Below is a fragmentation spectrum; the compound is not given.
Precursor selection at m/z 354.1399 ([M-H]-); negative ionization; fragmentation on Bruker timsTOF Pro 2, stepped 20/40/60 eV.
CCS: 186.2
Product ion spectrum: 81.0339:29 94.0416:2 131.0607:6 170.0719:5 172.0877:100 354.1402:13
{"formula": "C18H21N5OS", "smiles": "CCC(C)(NC(=O)Nc1ccnn1Cc1ccccc1)c1nccs1", "name": "3-(1-benzyl-1H-pyrazol-5-yl)-1-[2-(1,3-thiazol-2-yl)butan-2-yl]urea"}
